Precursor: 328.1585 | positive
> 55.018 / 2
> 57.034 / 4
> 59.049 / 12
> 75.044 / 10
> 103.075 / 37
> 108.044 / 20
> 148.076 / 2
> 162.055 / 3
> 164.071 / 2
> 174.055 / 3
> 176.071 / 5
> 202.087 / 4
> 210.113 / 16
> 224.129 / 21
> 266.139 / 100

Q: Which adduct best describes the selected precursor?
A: [M]+
Q: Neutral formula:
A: C16H26NO4S+
Q: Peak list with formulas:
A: 266.139 C14H20NO4+, 224.129 C12H18NO3+, 103.075 C5H11O2+
Q: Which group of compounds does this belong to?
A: Benzenoids / Phenol ethers
Q: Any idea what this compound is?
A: Suplatast
Q: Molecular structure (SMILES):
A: CCOCC(O)COc1ccc(NC(=O)CC[S+](C)C)cc1
Q: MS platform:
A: Orbitrap ID-X
Q: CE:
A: 30% (normalized)
